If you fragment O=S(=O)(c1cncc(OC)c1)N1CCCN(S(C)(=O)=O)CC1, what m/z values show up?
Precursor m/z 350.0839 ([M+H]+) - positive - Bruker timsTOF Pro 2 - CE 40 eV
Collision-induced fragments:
strong (>30%): 177.070 98.084 108.045 99.092 126.055 82.066
medium (5-30%): 350.084 174.022
Collision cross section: 168.1
